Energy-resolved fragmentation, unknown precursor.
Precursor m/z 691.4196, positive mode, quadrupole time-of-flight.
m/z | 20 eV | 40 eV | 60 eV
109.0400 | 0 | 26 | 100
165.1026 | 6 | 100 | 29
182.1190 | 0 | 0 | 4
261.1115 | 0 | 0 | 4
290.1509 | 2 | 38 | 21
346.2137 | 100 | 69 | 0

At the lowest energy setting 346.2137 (C19H28N3O3+) is the base peak; at the highest, 109.0400 (C5H5N2O+) is.
Q: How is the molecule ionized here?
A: [2M+H]+
Q: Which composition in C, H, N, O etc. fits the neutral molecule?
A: C19H27N3O3
Q: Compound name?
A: 1-tert-butyl-N-(2,5-diethoxyphenyl)-5-methyl-1H-pyrazole-4-carboxamide
Q: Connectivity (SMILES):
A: CCOc1ccc(OCC)c(NC(=O)c2cnn(C(C)(C)C)c2C)c1
